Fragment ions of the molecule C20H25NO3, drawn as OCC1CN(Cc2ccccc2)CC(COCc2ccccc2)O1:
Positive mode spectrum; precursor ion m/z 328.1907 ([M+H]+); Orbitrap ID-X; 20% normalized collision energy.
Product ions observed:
91.054 ... 36 | 181.101 ... 3 | 218.117 ... 4 | 236.128 ... 11 | 255.101 ... 2 | 328.190 ... 100
